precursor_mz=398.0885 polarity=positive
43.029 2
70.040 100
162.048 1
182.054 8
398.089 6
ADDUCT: [M+H]+
FORMULA: C18H15ClF3N3O2
FRAGMENTS: 70.040 C2H4N3+
GROUPS: alcohol; benzene ring; trifluoromethyl; aryl chloride
SMILES: CC(O)(Cn1cncn1)c1ccc(Oc2ccc(Cl)cc2)cc1C(F)(F)F
NAME: Mefentrifluconazole
INSTRUMENT: Orbitrap ID-X
COLLISION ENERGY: stepped or merged NCE 20/30/60
